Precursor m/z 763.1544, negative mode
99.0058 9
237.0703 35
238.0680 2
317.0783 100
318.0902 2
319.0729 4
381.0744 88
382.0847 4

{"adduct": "[2M-H]-", "formula": "C14H17F3N2O5S", "smiles": "NS(=O)(=O)c1ccc(N2CCCC(OCC(F)(F)F)C2)c(C(=O)O)c1", "instrument": "Bruker timsTOF Pro 2", "collision_energy": "40 eV", "ccs": "246.8"}
